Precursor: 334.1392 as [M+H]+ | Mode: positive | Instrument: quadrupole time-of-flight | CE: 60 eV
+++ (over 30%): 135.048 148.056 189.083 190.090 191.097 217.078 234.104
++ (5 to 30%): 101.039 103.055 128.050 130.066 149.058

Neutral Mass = 333.1311
Precursor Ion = C17H21FN3OS+
Fragments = 234.104 C12H13FN3O+; 217.078 C12H10FN2O+; 191.097 C11H12FN2+; 190.090 C11H11FN2+; 189.083 C11H10FN2+; 148.056 C9H7FN+; 135.048 C8H6FN+
Formula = C17H20FN3OS
Rdbe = 9
Groups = amide, thioether, benzene ring, pyrazole, aryl fluoride
Smiles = Cc1cc(C)n(-c2ccc(C(=O)NC3CCSCC3)cc2F)n1
